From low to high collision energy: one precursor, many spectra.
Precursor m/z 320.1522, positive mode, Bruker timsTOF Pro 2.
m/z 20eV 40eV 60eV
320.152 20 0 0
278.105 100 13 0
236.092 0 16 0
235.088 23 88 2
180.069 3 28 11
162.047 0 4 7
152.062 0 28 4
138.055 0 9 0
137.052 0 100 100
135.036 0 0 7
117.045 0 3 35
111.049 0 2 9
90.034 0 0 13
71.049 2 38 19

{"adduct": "[M+H]+", "formula": "C15H18FN5O2", "smiles": "CC(C)n1nnnc1-c1ccc(NC(=O)C2CCCO2)cc1F"}
